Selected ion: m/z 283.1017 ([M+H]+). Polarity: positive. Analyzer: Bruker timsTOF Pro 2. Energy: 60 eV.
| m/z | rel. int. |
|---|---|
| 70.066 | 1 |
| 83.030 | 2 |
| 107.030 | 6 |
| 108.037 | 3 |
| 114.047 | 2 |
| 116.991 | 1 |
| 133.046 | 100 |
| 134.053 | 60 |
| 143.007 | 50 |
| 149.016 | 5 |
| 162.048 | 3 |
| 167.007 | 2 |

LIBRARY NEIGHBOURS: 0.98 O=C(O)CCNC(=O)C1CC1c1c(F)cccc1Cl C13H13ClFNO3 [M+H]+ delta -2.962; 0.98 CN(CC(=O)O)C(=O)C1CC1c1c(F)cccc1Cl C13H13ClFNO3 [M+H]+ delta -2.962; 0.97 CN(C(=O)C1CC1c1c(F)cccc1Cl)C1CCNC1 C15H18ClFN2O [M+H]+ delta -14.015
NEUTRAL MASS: 282.0935
FORMULA: C14H16ClFN2O
RDBE: 7
NAME: 1-[2-(2-chloro-6-fluorophenyl)cyclopropanecarbonyl]pyrrolidin-3-amine
SMILES: NC1CCN(C(=O)C2CC2c2c(F)cccc2Cl)C1
